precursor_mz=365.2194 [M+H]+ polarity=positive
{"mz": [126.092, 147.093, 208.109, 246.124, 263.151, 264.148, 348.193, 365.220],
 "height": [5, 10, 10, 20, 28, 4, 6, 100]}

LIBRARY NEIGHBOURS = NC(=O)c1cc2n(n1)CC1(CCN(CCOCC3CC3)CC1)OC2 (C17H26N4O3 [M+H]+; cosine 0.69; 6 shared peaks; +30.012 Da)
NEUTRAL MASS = 364.2111
FORMULA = C18H28N4O4
SMILES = NC(=O)c1cc2n(n1)CC1(CCN(CCOCC3CCCO3)CC1)OC2
INSTRUMENT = Bruker timsTOF Pro 2
COLLISION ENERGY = stepped 20/40/60 eV
CCS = 192.0
